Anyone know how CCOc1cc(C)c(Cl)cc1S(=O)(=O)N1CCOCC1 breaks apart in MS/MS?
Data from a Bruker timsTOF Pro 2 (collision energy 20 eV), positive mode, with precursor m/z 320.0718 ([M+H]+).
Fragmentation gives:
strong (>30%): 188.9779 [C7H6ClO2S+] 320.0721 [C13H19ClNO4S+]
medium (5-30%): 86.0601 [C4H8NO+] 233.0038 [C9H10ClO3S+]
weak (<5%): 88.0757 [C4H10NO+] 150.0227 [C4H8NO3S+] 292.0410 [C11H15ClNO4S+]
Ion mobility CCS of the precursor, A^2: 165.0
